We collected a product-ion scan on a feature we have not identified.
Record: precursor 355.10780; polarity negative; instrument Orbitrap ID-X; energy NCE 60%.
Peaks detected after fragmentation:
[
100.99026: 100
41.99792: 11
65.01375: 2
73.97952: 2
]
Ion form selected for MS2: [M-H]-. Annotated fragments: 41.99792 CNO-. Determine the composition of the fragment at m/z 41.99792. CNO-. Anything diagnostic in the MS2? 41.99792 = cyanate. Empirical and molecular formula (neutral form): C17H17ClN6O. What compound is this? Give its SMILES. C(c1ccc(C(=O)NN=Cc2cn(C)nc2C)cc1)n1cc(Cl)cn1.
